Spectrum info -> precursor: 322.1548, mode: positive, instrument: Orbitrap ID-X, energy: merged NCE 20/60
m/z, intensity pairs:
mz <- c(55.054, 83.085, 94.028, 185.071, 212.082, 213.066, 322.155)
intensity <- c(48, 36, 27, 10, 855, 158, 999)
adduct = [M+H]+
formula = C19H19N3O2
smiles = O=C(Nc1ccc(-c2nc3ncccc3o2)cc1)C1CCCCC1
